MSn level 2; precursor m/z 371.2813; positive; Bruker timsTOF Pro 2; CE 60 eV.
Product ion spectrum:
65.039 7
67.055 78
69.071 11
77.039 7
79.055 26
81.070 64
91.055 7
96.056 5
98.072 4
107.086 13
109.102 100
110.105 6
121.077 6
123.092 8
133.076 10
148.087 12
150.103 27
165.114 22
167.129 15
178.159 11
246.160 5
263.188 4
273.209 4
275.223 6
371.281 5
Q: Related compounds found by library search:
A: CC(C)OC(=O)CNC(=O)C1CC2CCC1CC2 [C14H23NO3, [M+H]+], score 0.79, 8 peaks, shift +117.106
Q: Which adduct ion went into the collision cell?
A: [M+H]+
Q: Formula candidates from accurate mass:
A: C22H34N4O (+2.1 ppm), C20H39N2O2P (-2.4 ppm), C12H32F2N10O (+3.1 ppm), C22H42S2 (+3.3 ppm), C17H34F4N4 (+5.6 ppm); 16 CHNOPSFCl formulas within 10 ppm
Q: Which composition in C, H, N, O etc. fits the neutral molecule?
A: C22H34N4O
Q: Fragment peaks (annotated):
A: 109.102 C8H13+; 81.070 C6H9+; 67.055 C5H7+
Q: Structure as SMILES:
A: C1CCN(CC23CCC(CC2)C3)CC1c1n[nH]cc1NC(=O)C1CCCC1
